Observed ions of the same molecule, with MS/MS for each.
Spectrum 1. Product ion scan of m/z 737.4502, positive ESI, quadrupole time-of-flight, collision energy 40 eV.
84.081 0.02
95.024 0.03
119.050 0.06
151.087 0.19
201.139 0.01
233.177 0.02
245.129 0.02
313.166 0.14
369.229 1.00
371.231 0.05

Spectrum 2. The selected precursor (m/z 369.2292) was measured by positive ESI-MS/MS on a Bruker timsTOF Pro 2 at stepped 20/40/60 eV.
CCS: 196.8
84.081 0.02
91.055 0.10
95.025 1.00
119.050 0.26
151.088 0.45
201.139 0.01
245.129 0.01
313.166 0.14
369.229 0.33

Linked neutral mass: 368.2215 from 737.4502 as [2M+H]+; 368.2219 from 369.2292 as [M+H]+
1. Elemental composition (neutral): C21H28N4O2
2. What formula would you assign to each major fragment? from the [M+H]+ precursor, 313.166 C17H21N4O2+; 151.088 C8H11N2O+; 119.050 C8H7O+; 95.025 C4H3N2O+; 91.055 C7H7+
3. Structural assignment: Cc1ccccc1C(=O)NC1CCN(C(=O)c2cnn(C(C)(C)C)c2)CC1
